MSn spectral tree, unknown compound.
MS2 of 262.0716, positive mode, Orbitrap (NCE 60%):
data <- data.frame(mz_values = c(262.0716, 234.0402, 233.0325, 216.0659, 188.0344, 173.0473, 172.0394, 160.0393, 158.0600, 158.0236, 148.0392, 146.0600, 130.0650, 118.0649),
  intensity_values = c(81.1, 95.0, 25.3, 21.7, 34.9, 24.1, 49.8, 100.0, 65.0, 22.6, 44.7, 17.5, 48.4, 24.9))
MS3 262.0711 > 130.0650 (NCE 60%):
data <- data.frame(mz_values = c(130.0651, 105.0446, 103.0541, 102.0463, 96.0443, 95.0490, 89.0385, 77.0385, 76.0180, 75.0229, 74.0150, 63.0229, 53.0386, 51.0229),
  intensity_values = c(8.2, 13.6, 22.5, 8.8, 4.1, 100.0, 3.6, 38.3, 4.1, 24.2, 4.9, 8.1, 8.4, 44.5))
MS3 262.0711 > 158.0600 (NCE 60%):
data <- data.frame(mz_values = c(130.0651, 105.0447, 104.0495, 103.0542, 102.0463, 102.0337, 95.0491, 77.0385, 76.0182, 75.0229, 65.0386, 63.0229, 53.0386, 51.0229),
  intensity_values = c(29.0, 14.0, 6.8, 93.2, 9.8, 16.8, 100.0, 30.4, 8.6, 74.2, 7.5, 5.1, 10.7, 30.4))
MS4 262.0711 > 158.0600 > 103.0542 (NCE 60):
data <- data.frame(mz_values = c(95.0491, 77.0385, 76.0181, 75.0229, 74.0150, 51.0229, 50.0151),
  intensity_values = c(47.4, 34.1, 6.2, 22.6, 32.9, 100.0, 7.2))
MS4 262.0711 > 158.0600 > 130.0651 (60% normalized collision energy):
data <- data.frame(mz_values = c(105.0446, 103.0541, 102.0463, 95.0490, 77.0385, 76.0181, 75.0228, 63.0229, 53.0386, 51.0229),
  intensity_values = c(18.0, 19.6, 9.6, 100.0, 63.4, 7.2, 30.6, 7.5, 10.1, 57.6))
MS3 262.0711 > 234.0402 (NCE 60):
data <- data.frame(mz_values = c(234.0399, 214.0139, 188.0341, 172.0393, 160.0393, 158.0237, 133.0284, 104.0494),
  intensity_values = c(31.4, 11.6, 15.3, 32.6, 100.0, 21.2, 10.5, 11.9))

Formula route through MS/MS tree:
C13H12NO5+ -(C3H4O4)-> C10H8NO+ -(C2HNO)-> C8H7+
C13H12NO5+ -(C3H4O4)-> C10H8NO+ -(CO)-> C9H8N+
C13H12NO5+ -(C2H4)-> C11H8NO5+
adduct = [M+H]+
formula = C13H11NO5
class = Organoheterocyclic compounds > Quinolines and derivatives > Quinoline carboxylic acids
smiles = CCn1cc(C(=O)O)c(=O)c2cc3c(cc21)OCO3
name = oxolinic acid
